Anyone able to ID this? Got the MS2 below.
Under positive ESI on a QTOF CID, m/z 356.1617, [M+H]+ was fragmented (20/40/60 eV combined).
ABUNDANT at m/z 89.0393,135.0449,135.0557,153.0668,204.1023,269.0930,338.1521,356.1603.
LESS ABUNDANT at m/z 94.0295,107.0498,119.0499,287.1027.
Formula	C19H21N3O4
Smiles	CNC(=O)c1cc(OC2CCN(C(=O)c3cccc(CO)c3)C2)ccn1
Name	4-({1-[3-(hydroxymethyl)benzoyl]pyrrolidin-3-yl}oxy)-N-methylpyridine-2-carboxamide
